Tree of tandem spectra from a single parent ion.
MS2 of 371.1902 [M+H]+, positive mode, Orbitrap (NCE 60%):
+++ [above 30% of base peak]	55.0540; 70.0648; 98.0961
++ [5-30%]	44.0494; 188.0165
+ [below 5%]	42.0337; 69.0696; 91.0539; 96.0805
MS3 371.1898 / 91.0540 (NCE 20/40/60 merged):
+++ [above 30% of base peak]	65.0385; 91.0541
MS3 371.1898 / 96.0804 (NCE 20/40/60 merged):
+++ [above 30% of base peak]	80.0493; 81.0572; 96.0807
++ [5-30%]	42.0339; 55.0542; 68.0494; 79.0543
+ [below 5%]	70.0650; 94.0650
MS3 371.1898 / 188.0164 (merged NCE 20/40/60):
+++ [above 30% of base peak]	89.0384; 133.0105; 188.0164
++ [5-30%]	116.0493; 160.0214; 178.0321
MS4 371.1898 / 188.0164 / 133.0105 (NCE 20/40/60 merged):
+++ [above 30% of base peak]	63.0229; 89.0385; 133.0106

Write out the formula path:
C20H27N4OS+, minus C13H20N4OS gives C7H7+
C20H27N4OS+, minus C14H17N3OS gives C6H10N+
C20H27N4OS+, minus C10H21N3 gives C10H6NOS+, minus C2HNO gives C8H5S+
Q: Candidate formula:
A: C20H26N4OS
Q: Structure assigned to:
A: 1-(1-METHYLPIPERIDIN-4-YL)-4-[6-(THIOPHEN-2-YL)PYRIDINE-3-CARBONYL]PIPERAZINE
Q: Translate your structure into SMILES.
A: c1csc(-c2ccc(C(=O)N3CCN(C4CCN(C)CC4)CC3)cn2)c1
